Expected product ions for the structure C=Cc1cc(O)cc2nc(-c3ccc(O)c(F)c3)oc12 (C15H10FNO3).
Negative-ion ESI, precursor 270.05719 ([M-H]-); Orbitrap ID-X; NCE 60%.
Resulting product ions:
116.01402 5 C7H2NO-
136.02028 100
159.03253 4 C9H5NO2-
160.04045 10 C9H6NO2-
270.05728 2 C15H9FNO3-
